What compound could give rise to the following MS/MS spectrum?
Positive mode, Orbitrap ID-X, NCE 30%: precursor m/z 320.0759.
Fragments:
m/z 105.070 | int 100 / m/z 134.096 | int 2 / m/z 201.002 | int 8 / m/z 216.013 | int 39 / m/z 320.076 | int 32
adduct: [M+H]+
formula: C15H18BrN3
groups: tertiary amine; benzene ring; pyrazole; aryl bromide
smiles: c1c(Br)cnn1CC1CN(C(C)c2ccccc2)C1
name: 4-bromo-1-{[1-(1-phenylethyl)azetidin-3-yl]methyl}-1H-pyrazole
